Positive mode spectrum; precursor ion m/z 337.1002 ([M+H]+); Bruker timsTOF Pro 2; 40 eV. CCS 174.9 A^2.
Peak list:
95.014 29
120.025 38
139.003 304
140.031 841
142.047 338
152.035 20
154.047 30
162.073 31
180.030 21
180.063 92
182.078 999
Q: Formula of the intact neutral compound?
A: C16H14F2N2O4
Q: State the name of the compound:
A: 5-{[1-(2,6-difluorophenyl)pyrrolidin-3-yl]carbamoyl}furan-2-carboxylic acid
Q: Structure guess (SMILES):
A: O=C(O)c1ccc(C(=O)NC2CCN(c3c(F)cccc3F)C2)o1
